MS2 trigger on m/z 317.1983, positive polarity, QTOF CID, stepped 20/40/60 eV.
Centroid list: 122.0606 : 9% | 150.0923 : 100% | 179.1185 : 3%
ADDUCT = [M+H]+
FORMULA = C17H24N4O2
GROUPS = amide; pyrazole
SMILES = Cc1cc(C(=O)NCC2CCOC2c2cn[nH]c2)c(C)n1CC
NAME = 1-ethyl-2,5-dimethyl-N-{[(2S,3R)-2-(1H-pyrazol-4-yl)oxolan-3-yl]methyl}-1H-pyrrole-3-carboxamide
